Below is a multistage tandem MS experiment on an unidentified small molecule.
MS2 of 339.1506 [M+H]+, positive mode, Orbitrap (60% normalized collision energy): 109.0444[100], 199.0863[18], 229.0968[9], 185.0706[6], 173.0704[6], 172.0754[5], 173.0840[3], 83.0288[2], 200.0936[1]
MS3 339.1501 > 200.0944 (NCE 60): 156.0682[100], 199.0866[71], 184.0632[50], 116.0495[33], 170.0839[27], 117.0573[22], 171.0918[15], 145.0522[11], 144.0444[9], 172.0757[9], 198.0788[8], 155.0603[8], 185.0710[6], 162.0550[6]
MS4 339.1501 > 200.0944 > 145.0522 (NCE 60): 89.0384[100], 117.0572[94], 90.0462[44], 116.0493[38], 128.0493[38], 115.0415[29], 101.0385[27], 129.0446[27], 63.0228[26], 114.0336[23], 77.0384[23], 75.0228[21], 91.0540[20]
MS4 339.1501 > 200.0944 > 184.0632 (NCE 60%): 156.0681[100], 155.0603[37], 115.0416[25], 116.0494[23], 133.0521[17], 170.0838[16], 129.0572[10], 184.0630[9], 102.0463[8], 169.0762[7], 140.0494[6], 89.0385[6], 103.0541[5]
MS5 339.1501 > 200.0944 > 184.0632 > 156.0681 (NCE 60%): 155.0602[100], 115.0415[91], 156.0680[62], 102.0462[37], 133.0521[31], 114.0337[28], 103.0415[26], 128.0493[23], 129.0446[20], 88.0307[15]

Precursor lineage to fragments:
C20H20FN2O2+ -(C8H8FO)-> C12H12N2O+ -(C3H5N)-> C9H7NO+
C20H20FN2O2+ -(C8H8FO)-> C12H12N2O+ -(CH4)-> C11H8N2O+ -(CO)-> C10H8N2+
Q: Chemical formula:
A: C20H19FN2O2
Q: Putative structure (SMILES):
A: Fc1ccc(COc2cccc3ccc(N4CCOCC4)nc23)cc1
